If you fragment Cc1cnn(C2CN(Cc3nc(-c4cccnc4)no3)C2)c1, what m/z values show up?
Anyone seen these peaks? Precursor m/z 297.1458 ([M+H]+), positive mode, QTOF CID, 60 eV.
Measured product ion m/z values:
68.0495	13
78.0338	100
94.0650	6
95.0606	9
105.0449	15
120.0565	9
121.0762	28
132.0564	27
CCS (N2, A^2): 166.3
